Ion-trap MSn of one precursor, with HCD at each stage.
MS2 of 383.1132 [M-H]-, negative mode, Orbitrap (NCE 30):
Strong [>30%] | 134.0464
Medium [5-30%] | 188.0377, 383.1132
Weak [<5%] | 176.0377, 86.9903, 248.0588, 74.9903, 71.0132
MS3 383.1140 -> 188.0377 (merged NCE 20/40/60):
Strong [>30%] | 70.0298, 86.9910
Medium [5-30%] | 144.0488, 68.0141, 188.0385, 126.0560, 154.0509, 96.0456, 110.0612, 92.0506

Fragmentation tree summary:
C14H19N6O5S- -(C7H9N5O2)-> C7H10NO3S-
formula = C14H20N6O5S
class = 5-deoxyribonucleosides / 5-deoxy-5-thionucleosides
np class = Carbohydrates / Nucleosides / Purine nucleos(t)ides
smiles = c1(N)ncnc2c1ncn2C1OC(CSCCC(N)C(=O)O)C(O)C1O
name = S-adenosylhomocysteine
